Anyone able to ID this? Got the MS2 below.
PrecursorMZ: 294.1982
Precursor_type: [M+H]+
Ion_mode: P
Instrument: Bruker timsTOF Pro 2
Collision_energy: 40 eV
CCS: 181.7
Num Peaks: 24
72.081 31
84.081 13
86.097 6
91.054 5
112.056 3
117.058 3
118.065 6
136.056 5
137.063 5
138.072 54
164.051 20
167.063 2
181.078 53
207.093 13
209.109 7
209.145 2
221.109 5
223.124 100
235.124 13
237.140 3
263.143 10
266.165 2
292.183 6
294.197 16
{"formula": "C16H24FN3O", "smiles": "CCN1CCN(c2ccc(C(=O)NC(C)C)cc2F)CC1"}
